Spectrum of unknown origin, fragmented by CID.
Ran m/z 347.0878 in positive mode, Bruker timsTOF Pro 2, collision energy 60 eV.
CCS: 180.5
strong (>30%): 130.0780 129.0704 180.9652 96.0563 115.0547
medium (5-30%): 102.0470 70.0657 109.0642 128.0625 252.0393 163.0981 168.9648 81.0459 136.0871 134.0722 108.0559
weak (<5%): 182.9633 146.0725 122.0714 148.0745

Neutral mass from [M+H]+: 347.0878 - 1.0073 = 346.0805 Da.
The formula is C16H19BrN4 (+3.5 ppm, RDBE 9).
Key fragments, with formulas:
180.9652 C8H6Br+, loss of C8H14N4
130.0780 C10H10+, loss of C6H10BrN4
129.0704 C10H9+, loss of C6H11BrN4
115.0547 C9H7+, loss of C7H13BrN4
96.0563 C4H6N3+, loss of C12H14BrN
Annotation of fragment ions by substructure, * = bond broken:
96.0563 *c1nccc(N)n1
This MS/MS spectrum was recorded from Nc1ccnc(CN2CCC(c3cccc(Br)c3)CC2)n1, which has the formula C16H19BrN4.
